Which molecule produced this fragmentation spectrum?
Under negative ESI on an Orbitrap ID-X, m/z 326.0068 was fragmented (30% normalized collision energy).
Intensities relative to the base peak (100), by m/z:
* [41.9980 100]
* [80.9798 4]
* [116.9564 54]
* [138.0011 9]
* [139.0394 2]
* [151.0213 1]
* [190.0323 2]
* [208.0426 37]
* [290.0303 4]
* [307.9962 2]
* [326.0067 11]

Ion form [M-H]-; neutral M computed as 326.0068 + 1.0073 = 327.0141.
Of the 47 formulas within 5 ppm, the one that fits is C14H14ClNO2S2 (-4.2 ppm, RDBE 8).
Here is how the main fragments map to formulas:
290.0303 C14H12NO2S2-, loss of hydrogen chloride (ClH)
208.0426 C10H10NO2S-, loss of C4H3ClS
138.0011 C6H4NOS-, loss of C8H9ClOS
116.9564 C4H2ClS-, loss of C10H11NO2S
80.9798 C4HS-, loss of C10H12ClNO2S
41.9980 CNO-, loss of C13H13ClOS2; cyanate
Substructures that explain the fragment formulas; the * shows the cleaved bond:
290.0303 *c1ccc(C(=O)NCC2(O)CCCc3sccc32)s1
208.0426 *C(=O)NCC1(O)CCCc2sccc21
138.0011 *CNC(=O)c1ccc(*)s1
116.9564 *c1ccc(Cl)s1
Confirmed: O=C(NCC1(O)CCCc2sccc21)c1ccc(Cl)s1 (C14H14ClNO2S2).
